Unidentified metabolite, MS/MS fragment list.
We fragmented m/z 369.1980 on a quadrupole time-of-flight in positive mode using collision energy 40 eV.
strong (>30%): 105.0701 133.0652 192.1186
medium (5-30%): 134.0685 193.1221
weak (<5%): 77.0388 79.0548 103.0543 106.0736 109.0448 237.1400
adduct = [M+H]+
formula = C22H25FN2O2
smiles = O=C(CN1CCCC1Cc1ccc(F)cc1)NC1CCOc2ccccc21
